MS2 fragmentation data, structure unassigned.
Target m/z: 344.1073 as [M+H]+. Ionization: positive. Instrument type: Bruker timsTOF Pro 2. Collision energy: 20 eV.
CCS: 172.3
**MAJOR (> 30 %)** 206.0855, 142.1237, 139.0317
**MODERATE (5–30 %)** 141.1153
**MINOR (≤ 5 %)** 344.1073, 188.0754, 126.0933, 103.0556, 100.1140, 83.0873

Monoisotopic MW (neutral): 343.1009
Which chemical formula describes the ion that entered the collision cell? C16H23ClNO3S+
Main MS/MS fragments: 206.0855 C8H16NO3S+; 188.0754 C8H14NO2S+; 142.1237 C8H16NO+; 141.1153 C8H15NO+; 139.0317 C8H8Cl+
What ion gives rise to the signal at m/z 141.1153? C8H15NO+
Neutral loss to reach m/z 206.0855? C8H7Cl
Chemical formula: C16H22ClNO3S
Detected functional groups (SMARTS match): amide, benzene ring, pyrrolidine, aryl chloride
Give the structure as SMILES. CC(c1ccc(Cl)cc1)S(=O)(=O)CC(=O)N1CCCC1(C)C
